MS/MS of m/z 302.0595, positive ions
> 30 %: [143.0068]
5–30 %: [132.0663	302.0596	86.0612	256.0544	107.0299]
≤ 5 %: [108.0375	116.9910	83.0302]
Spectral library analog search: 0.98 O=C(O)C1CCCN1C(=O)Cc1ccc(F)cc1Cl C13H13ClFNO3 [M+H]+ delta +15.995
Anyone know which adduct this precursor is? [M+H]+
What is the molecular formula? C13H13ClFNO4
Write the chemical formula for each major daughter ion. 143.0068 C7H5ClF+, 132.0663 C5H10NO3+, 86.0612 C4H8NO+
Structure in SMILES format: O=C(O)C1CN(C(=O)Cc2c(F)cccc2Cl)CCO1
Name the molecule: 4-[2-(2-chloro-6-fluorophenyl)acetyl]morpholine-2-carboxylic acid
MS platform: Bruker timsTOF Pro 2
Which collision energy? 20/40/60 eV combined
Collision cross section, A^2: 157.9
